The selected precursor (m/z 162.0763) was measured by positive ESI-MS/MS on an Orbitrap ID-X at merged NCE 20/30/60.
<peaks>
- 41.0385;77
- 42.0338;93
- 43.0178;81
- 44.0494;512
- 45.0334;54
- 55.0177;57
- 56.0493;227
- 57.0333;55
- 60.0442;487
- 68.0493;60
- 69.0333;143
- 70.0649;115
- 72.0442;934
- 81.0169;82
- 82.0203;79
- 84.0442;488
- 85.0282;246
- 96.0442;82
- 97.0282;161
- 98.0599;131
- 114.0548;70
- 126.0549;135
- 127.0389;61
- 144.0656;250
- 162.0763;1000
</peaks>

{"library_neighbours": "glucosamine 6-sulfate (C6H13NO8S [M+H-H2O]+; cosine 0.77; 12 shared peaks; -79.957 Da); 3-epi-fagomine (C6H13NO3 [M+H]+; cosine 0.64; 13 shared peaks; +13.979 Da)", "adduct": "[M+H-H2O]+", "candidate_formulas": "C6H13NO5 (+1.2 ppm), C7H17NS2 (-3.6 ppm)", "formula": "C6H13NO5", "precursor_ion": "C6H12NO4+", "class": "Organooxygen compounds / Carbohydrates and carbohydrate conjugates", "np_class": "Carbohydrates > Aminosugars and aminoglycosides", "groups": "aldehyde, alcohol, primary amine", "smiles": "NC(C=O)C(O)C(O)C(O)CO"}
